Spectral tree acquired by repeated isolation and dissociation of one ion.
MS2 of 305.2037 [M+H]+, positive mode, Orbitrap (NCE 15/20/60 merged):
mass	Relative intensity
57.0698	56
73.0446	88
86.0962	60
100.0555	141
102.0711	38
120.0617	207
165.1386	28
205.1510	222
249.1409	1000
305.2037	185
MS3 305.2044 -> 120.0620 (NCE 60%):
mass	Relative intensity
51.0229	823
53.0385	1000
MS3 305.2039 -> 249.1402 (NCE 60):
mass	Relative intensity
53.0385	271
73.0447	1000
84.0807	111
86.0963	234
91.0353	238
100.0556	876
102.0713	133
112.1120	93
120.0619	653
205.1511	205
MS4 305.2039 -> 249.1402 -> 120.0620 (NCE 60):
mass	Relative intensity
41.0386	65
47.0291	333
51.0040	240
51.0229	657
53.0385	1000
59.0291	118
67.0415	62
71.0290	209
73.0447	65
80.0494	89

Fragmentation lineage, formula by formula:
C15H27F2N2O2+ -(C10H19NO2)-> C5H8F2N+
C15H27F2N2O2+ -(CH9FO)-> C14H18FN2O+
{"formula": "C15H26F2N2O2", "smiles": "CC(C)(C)OC(=O)N1CCC(N2CCCCC2)C(F)(F)C1"}
